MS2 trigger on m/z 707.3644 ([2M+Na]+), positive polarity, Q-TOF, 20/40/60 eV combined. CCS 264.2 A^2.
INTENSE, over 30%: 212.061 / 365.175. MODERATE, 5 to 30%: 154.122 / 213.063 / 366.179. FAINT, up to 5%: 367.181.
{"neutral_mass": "342.1867", "formula": "C16H24F2N4O2", "fragments": "365.175 C16H24F2N4NaO2+; 212.061 C7H9F2N3NaO+; 154.122 C9H16NO+", "rdbe": "6", "smiles": "O=C(CC1(N2CCOCC2)CCCC1)Nc1ccn(CC(F)F)n1"}
